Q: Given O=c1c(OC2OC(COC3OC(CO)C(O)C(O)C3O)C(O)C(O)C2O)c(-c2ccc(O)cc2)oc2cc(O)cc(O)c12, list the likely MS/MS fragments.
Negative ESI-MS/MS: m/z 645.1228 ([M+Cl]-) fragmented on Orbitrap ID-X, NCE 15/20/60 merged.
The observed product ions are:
**> 30 %** 255.029, 284.032, 285.039
**5–30 %** 227.034, 229.049, 256.037, 257.045, 609.146
